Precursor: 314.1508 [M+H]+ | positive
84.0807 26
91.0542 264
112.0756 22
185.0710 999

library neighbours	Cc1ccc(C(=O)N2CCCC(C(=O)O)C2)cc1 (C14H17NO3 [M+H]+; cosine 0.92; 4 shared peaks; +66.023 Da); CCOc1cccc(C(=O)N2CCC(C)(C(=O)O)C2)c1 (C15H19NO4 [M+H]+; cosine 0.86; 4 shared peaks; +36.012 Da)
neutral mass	313.1426
candidate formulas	C14H26ClF2NS (-2.3 ppm), C17H19N3O3 (+2.8 ppm), C11H21F2N3O5 (-4.5 ppm), C14H23ClF3NO (+4.8 ppm); 16 CHNOPSFCl formulas within 5 ppm
formula	C17H19N3O3
precursor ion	C17H20N3O3+
fragments	185.0710 C11H9N2O+; 91.0542 C7H7+
smiles	O=C(O)C1CCCN(C(=O)c2cnn(Cc3ccccc3)c2)C1
instrument	Orbitrap ID-X
collision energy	NCE 30
